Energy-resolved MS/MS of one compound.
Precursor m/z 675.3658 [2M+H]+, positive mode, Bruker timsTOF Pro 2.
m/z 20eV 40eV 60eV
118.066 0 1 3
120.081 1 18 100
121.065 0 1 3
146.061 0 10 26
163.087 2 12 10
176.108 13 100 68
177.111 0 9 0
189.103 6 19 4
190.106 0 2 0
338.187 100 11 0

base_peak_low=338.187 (C20H24N3O2+); base_peak_high=120.081 (C8H10N+)
{"fragments": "338.187 C20H24N3O2+; 189.103 C11H13N2O+; 176.108 C11H14NO+; 163.087 C9H11N2O+; 146.061 C9H8NO+; 120.081 C8H10N+", "formula": "C20H23N3O2", "smiles": "C(=O)(NC(C)c1ccc(NC(=O)CC)cc1)N1Cc2ccccc2C1"}
